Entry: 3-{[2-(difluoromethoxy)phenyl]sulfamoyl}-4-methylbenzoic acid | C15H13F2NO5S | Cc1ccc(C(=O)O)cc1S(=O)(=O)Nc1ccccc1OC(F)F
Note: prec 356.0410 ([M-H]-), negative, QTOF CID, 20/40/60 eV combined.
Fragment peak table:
107.038   4 C6H5NO-; 108.046   41 C6H6NO-;
118.030   39 C7H4NO-; 135.045   6 C8H7O2-;
154.010   5; 155.017   19 C7H7O2S-;
158.042   36 C7H6F2NO-; 199.007   6 C8H7O4S-;
222.004   4 C7H6F2NO3S-; 262.055   10 C13H12NO3S-;
312.052   9 C14H12F2NO3S-; 356.042   100 C15H12F2NO5S-
CCS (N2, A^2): 171.2
